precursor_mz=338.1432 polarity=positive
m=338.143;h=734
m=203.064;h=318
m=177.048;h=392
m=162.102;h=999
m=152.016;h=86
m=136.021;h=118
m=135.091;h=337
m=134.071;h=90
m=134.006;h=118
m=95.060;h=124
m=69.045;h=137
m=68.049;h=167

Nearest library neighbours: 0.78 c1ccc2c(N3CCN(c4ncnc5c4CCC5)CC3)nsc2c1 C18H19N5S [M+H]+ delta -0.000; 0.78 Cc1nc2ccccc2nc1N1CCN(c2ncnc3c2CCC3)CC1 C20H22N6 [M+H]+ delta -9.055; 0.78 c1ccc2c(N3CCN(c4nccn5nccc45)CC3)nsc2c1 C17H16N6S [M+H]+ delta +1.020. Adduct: [M+H]+. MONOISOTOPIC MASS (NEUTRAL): 337.1361. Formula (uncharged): C18H19N5S. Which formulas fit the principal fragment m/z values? 203.064 C11H11N2S+, 177.048 C9H9N2S+, 162.102 C9H12N3+, 136.021 C7H6NS+, 134.071 C7H8N3+, 134.006 C7H4NS+, 68.049 C4H6N+. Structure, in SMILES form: c1ccc2c(N3CCN(c4ccnc(C5CC5)n4)CC3)nsc2c1. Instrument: Orbitrap ID-X, MSn scans merged into one pseudo-MS2. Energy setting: merged NCE 20/40/60.
